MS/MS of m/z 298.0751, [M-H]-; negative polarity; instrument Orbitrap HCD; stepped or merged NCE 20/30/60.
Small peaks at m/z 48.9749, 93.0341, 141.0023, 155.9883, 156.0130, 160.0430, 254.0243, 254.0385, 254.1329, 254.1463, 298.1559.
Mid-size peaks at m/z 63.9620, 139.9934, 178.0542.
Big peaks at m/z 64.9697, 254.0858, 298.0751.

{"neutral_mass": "299.0827", "precursor_ion": "C13H16NO5S-", "fragments": "254.0858 C12H16NO3S-; 178.0542 C6H12NO3S-; 139.9934 C6H4O2S-; 64.9697 HO2S-; 63.9620 O2S-", "neutral_losses": "CO2 (carbon dioxide) to 254.0858", "formula": "C13H17NO5S", "rdbe": "6", "groups": "carboxylic acid; sulfonamide; benzene ring", "smiles": "O=C(O)c1ccc(S(=O)(=O)NCC2CCOCC2)cc1"}
